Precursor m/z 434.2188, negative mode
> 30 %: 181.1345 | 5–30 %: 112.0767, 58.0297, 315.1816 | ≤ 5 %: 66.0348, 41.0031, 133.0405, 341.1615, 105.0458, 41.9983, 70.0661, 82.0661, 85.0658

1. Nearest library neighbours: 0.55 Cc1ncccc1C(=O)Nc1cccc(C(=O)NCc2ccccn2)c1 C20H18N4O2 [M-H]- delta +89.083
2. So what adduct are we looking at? [M-H]-
3. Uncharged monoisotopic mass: 435.2270
4. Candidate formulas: C24H29N5O3 (-2.2 ppm), C16H36ClF2N5O2S (+3.3 ppm), C17H35ClN7O2P (-4.0 ppm), C19H32F3N5OS (-4.3 ppm); 48 CHNOPSFCl formulas within 5 ppm
5. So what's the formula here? C24H29N5O3
6. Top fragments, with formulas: 181.1345 C10H17N2O-; 112.0767 C6H10NO-; 58.0297 C2H4NO-
7. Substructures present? amide; urea; benzene ring; piperidine
8. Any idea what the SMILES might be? O=C(Nc1ccccc1)Nc1ccc(NC(=O)N2CCCC(C(=O)NCC3CC3)C2)cc1
9. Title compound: N3-(CYCLOPROPYLMETHYL)-N1-{4-[(PHENYLCARBAMOYL)AMINO]PHENYL}PIPERIDINE-1,3-DICARBOXAMIDE
10. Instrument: Orbitrap ID-X, MSn scans merged into one pseudo-MS2
11. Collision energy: NCE 20/30/40/60 merged
